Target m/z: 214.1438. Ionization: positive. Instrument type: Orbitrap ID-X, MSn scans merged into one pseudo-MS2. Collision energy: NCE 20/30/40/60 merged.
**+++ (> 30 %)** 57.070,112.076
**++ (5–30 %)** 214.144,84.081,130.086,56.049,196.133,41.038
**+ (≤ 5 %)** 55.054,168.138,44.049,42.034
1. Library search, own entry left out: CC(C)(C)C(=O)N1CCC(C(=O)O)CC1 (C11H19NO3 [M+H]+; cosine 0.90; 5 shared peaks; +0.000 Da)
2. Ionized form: [M+H]+
3. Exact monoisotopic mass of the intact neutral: 213.1365
4. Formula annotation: C11H19NO3
5. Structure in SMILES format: CC(C)(C)C(=O)N1CCCC(C(=O)O)C1
